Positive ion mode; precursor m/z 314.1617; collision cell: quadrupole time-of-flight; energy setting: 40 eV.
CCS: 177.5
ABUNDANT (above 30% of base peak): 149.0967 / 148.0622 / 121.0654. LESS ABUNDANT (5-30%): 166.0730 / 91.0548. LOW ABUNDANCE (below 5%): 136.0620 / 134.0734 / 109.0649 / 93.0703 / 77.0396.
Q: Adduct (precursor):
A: [M+H]+
Q: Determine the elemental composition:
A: C16H19N5O2
Q: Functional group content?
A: alcohol; methoxy; aniline nitrogen; benzene ring
Q: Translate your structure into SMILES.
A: CCC(Nc1ccc2nnc(CO)n2n1)c1ccc(OC)cc1
